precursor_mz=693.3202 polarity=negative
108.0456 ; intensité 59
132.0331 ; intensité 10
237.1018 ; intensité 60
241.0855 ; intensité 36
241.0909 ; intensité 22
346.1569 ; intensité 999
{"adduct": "[2M-H]-", "formula": "C21H21N3O2", "smiles": "Cc1ccccc1CNc1ccccc1NC(=O)c1c[nH]c(=O)cc1C", "instrument": "Bruker timsTOF Pro 2", "collision_energy": "20/40/60 eV combined", "ccs": "267.0"}
